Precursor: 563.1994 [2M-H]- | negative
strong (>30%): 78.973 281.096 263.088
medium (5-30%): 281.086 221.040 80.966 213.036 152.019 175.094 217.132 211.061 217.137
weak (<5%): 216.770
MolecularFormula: C13H18N2O3S
Product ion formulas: 281.096 C13H17N2O3S-; 152.019 C7H6NOS-; 78.973 HNO2S-
Structure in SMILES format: C=CCC(C)NC(=O)c1cccc(CS(N)(=O)=O)c1
MS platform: Bruker timsTOF Pro 2
CE: 60 eV
CCS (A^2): 227.6
